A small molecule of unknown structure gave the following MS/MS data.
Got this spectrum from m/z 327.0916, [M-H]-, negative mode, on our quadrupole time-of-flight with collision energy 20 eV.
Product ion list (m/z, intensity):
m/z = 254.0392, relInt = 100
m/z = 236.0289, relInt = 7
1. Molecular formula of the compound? C15H18ClFN2O3
2. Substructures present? amide; alcohol; benzene ring; piperidine; aryl fluoride; aryl chloride
3. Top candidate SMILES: Clc1ccc(C(=O)N2CCCC(O)(CC(=O)NC)C2)cc1F
4. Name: 2-[1-(4-chloro-3-fluorobenzoyl)-3-hydroxypiperidin-3-yl]-N-methylacetamide
